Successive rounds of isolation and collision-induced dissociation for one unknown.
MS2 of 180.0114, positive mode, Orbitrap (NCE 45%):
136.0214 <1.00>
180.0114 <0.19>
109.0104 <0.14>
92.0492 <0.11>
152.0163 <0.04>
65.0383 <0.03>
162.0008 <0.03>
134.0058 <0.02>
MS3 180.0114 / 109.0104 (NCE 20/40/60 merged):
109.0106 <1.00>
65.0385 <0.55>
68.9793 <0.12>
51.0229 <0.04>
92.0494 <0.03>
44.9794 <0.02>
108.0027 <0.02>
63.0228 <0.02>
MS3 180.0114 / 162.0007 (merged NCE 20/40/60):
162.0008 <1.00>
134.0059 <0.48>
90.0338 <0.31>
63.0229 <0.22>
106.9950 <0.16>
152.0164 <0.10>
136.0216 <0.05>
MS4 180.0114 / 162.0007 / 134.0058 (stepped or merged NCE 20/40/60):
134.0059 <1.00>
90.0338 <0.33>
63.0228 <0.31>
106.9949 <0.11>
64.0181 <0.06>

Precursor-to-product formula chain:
C8H6NO2S+, minus H2O gives C8H4NOS+, minus CO gives C7H4NS+
1. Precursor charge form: [M+H]+
2. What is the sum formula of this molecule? C8H5NO2S
3. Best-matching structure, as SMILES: c12ncccc1cc(C(=O)O)s2
